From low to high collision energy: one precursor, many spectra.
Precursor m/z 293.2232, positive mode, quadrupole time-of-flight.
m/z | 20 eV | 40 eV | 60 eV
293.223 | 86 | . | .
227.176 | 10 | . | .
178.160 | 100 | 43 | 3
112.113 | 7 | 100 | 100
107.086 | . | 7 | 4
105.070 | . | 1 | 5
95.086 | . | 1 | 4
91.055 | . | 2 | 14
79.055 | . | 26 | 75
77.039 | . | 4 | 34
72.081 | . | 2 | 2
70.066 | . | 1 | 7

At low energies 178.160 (C12H20N+) dominates the spectrum; 112.113 (C7H14N+) does so at high energies.
adduct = [M+H]+
formula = C17H28N2O2
smiles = CC(C)C(NCC1CC2C=CC1C2)C(=O)N1CCOCC1
